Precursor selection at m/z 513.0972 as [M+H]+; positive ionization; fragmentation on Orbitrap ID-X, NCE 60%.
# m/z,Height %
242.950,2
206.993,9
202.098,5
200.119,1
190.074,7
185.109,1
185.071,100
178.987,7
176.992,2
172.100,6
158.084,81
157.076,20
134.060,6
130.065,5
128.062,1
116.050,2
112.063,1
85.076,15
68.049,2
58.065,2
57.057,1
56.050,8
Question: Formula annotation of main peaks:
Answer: 185.071 C11H9N2O+, 158.084 C10H10N2+, 157.076 C10H9N2+, 85.076 C4H9N2+, 56.050 C3H6N+
Question: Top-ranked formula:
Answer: C22H20ClF3N4O3S
Question: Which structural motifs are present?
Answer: amide; sulfonamide; benzene ring; piperazine; pyrazole; trifluoromethyl; aryl chloride
Question: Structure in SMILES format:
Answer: Cc1ccnn1-c1ccc(C(=O)N2CCN(S(=O)(=O)c3ccc(Cl)c(C(F)(F)F)c3)CC2)cc1
Question: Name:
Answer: Smurf1-IN-A01
